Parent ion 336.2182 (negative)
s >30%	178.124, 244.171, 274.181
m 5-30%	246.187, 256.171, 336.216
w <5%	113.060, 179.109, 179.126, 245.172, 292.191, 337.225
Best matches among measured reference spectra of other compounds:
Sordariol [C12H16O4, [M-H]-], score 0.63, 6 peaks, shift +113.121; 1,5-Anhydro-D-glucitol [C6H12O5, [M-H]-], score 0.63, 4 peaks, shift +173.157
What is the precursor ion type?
[M-H]-
Exact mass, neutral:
337.2253
Which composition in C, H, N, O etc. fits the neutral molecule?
C19H31NO4
Main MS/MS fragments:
274.181 C17H24NO2-, 256.171 C17H22NO-, 246.187 C16H24NO-, 244.171 C16H22NO-, 178.124 C11H16NO-
In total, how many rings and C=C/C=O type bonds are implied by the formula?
5
Report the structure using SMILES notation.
O=C(NCC1(OCCO)CCOCC1)C12CC3CC(CC(C3)C1)C2
Which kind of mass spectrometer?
Bruker timsTOF Pro 2
CE:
40 eV
Collision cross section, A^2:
184.3
